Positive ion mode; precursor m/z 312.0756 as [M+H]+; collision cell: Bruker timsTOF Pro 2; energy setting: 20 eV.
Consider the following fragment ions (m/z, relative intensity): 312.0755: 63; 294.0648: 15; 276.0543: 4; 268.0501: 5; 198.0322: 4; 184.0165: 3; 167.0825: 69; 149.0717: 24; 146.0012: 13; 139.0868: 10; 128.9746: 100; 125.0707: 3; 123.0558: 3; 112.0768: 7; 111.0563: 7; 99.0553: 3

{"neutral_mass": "311.0673", "neutral_losses": "H2O (water) to 294.0648", "formula": "C13H14ClN3O4", "rdbe": "8", "smiles": "Cn1cc(OC2COCC2NC(=O)c2ccoc2Cl)cn1", "name": "2-chloro-N-[(3S,4S)-4-[(1-methyl-1H-pyrazol-4-yl)oxy]oxolan-3-yl]furan-3-carboxamide"}
